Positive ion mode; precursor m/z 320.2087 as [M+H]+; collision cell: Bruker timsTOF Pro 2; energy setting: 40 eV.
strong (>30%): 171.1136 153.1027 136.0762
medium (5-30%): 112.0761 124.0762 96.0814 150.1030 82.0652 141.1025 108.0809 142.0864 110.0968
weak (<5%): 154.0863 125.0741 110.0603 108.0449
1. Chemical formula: C16H25N5O2
2. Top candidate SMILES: n1nc(CN2CCCC(O)(CC(N)=O)C2)n(C2CC2)c1C1CC1
